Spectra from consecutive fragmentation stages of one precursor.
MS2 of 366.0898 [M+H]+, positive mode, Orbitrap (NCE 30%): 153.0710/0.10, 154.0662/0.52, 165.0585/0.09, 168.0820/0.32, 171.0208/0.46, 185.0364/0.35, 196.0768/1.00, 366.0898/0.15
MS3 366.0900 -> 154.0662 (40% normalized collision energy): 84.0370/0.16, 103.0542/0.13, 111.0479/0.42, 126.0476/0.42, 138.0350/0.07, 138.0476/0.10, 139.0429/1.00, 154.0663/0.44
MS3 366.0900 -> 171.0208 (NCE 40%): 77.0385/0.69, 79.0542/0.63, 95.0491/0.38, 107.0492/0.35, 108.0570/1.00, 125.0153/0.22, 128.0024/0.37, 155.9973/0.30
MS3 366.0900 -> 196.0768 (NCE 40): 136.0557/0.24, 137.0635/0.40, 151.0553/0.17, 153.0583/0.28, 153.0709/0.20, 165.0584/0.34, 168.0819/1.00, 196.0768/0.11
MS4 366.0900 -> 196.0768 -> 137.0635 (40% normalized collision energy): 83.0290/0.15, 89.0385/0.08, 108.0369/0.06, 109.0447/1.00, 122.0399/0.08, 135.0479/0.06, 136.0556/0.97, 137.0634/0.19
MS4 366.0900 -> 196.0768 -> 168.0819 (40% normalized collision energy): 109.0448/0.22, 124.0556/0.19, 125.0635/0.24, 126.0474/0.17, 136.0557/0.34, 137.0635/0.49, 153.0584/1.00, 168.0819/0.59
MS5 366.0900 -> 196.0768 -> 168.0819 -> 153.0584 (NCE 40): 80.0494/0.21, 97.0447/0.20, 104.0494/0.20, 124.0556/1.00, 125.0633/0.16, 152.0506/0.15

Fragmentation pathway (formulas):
C18H18ClFNO4+ -(C10H9ClO3)-> C8H9FNO+
C18H18ClFNO4+ -(C10H10FNO2)-> C8H8ClO2+
C18H18ClFNO4+ -(C8H7ClO2)-> C10H11FNO2+ -(C2H3O2)-> C8H8FN+
C18H18ClFNO4+ -(C8H7ClO2)-> C10H11FNO2+ -(CO)-> C9H11FNO+ -(CH3)-> C8H8FNO+
Predicted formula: C18H17ClFNO4
Which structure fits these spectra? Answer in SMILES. COc1ccc(N2Cc3cc(Cl)cc(OC)c3OC(C)C2=O)cc1F
